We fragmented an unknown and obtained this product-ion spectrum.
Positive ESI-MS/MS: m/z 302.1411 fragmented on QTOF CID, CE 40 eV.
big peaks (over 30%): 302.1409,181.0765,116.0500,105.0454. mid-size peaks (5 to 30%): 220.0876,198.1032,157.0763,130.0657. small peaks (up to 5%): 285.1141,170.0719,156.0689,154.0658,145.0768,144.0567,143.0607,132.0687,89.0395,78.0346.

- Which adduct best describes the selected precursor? [M+H]+
- What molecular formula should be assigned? C18H15N5
- SMILES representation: c1cc2[nH]ccc2cc1Nc1cc(C)nc(-c2ccccn2)n1
- What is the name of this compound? N-[6-methyl-2-(pyridin-2-yl)pyrimidin-4-yl]-1H-indol-5-amine
